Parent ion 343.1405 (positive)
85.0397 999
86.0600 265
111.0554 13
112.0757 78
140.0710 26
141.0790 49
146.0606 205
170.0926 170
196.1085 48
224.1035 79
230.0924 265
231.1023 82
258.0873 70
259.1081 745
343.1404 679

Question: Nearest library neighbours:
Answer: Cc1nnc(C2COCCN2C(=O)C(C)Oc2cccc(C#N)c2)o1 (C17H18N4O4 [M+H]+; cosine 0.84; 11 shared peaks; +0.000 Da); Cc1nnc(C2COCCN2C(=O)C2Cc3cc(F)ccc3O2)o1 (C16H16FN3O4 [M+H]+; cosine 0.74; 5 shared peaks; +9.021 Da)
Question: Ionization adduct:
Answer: [M+H]+
Question: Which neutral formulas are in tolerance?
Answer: C9H20ClFN8O3 (+0.4 ppm), C17H18N4O4 (+1.2 ppm), C15H23FN4S2 (-4.7 ppm), C20H20ClFN2 (+9.7 ppm); 65 CHNOPSFCl formulas within 10 ppm
Question: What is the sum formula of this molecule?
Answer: C17H18N4O4
Question: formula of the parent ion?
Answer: C17H19N4O4+
Question: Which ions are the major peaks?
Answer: 259.1081 C14H15N2O3+, 86.0600 C4H8NO+, 85.0397 C3H5N2O+
Question: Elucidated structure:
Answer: Cc1nnc(C2COCCN2C(=O)C(C)Oc2ccccc2C#N)o1
Question: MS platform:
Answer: Bruker timsTOF Pro 2
Question: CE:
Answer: 20 eV
Question: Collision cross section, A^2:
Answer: 174.1
